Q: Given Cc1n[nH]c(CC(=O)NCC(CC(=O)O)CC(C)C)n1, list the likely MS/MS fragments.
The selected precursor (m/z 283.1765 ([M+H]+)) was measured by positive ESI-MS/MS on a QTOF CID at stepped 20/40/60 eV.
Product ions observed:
96.056: 213 = C4H6N3+
123.067: 23 = C5H7N4+
124.051: 1000 = C5H6N3O+
142.123: 273 = C8H16NO+
265.166: 190 = C13H21N4O2+
283.177: 91 = C13H23N4O3+
